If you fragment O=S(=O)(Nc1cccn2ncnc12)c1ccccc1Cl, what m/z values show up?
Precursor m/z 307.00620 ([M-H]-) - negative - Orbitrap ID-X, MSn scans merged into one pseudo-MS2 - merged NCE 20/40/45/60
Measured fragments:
50.00349 3
77.01451 10
77.96487 4 NO2S-
105.03310 15
106.04110 4
131.03624 57 C6H3N4-
133.05174 43 C6H5N4-
207.06750 53
271.02933 38 C12H7N4O2S-
307.00612 100 C12H8ClN4O2S-
